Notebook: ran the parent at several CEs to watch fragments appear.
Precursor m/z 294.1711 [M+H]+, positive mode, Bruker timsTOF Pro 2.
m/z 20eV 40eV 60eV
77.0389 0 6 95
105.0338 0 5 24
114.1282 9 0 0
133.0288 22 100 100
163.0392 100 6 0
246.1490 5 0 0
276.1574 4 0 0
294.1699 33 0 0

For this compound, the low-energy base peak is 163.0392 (C9H7O3+) and the high-energy base peak is 133.0288 (C8H5O2+).
FORMULA: C16H23NO4
SMILES: CCC(CC)(CO)CNC(=O)c1ccc2c(c1)COCO2
